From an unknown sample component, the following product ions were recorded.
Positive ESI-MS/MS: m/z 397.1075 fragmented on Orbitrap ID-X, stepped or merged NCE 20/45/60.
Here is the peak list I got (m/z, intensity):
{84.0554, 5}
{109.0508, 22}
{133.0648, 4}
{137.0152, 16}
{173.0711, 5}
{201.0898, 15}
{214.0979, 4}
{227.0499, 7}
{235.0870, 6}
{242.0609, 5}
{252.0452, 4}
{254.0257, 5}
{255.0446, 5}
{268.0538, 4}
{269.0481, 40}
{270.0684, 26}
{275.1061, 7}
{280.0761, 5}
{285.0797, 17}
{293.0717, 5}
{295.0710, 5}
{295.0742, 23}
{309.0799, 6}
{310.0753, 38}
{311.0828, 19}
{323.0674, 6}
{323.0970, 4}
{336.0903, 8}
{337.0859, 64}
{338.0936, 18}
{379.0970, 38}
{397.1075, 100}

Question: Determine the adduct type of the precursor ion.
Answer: [M+H]+
Question: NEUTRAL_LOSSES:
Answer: H2O (water) to 379.0970; C2H4O2 (acetic acid) to 337.0859
Question: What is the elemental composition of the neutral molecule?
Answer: C20H17ClN4O3
Question: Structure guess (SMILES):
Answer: COc1ccc2c(c1)C(c1ccc(Cl)cc1)=NC(CC(=O)O)c1nnc(C)n1-2
Question: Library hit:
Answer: I-BET762 carboxylic acid
